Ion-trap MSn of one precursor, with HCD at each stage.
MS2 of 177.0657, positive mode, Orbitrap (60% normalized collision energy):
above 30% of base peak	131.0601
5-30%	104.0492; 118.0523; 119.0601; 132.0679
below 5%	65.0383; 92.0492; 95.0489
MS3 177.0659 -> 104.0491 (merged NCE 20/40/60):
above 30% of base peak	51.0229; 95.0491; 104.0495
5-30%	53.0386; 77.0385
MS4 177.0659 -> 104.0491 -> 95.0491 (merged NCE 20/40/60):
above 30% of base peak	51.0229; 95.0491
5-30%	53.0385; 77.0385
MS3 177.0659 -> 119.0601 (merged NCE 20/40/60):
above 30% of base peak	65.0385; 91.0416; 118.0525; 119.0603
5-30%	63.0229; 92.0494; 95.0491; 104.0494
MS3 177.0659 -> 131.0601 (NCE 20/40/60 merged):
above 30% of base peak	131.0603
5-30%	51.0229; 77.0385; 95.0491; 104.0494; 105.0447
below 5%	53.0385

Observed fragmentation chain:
C9H9N2O2+ -(C2H2O2)-> C7H7N2+
C9H9N2O2+ -(CH2O2)-> C8H7N2+
Fragmented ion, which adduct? [M+H]+. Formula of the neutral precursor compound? C9H8N2O2. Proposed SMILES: C(=O)(O)Cn1cnc2ccccc21.
